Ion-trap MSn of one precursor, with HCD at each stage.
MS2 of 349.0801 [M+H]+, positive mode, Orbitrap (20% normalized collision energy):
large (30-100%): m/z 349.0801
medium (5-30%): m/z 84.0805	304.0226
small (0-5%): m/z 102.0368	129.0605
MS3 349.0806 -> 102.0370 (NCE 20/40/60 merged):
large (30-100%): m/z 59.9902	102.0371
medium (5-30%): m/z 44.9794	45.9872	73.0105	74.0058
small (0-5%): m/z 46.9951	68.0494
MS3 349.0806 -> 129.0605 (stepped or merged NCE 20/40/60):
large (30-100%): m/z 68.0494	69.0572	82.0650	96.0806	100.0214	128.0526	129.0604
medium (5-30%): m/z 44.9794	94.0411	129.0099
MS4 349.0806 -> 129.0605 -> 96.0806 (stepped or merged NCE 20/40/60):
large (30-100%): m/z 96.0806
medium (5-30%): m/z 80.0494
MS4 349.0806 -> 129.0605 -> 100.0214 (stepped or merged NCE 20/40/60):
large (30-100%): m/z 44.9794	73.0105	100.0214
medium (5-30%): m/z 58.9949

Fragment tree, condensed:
C14H22ClN2O2S2+ -(C10H14ClNO2S)-> C4H8NS+
C14H22ClN2O2S2+ -(C8H11ClNO2S)-> C6H11NS+ -(HS)-> C6H10N+
C14H22ClN2O2S2+ -(C8H11ClNO2S)-> C6H11NS+ -(C2H5)-> C4H6NS+
Give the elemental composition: C14H21ClN2O2S2. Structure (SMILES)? CN(C)CC1CSCCCN1S(=O)(=O)c1cccc(Cl)c1.
